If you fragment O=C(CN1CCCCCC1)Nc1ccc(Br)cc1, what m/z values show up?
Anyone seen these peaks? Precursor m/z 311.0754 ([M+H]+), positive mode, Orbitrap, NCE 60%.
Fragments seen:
{"mz_array": [112.112,58.065,55.054,44.049], "intensity_array": [100,47,5,4]}
